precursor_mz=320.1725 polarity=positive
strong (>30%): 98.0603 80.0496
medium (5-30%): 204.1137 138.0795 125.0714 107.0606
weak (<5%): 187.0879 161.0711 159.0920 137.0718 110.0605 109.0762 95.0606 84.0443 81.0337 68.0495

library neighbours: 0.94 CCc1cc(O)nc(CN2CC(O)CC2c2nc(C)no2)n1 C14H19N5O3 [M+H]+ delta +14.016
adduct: [M+H]+
candidate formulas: C15H21N5O3 (+2.5 ppm), C13H26N3O4P (-2.7 ppm), C12H25ClF3N3O (+4.4 ppm), C12H25N5O3S (-8.1 ppm), C10H19F2N9O (-8.9 ppm); 20 CHNOPSFCl formulas within 10 ppm
formula: C15H21N5O3
fragments: 204.1137 C11H14N3O+, 187.0879 C11H11N2O+, 137.0718 C7H9N2O+, 125.0714 C6H9N2O+, 107.0606 C6H7N2+, 98.0603 C5H8NO+, 84.0443 C4H6NO+, 80.0496 C5H6N+
smiles: CCc1cc(O)nc(CN2CC(OC)CC2c2nc(C)no2)n1
instrument: Bruker timsTOF Pro 2
collision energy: 60 eV
ccs: 173.2
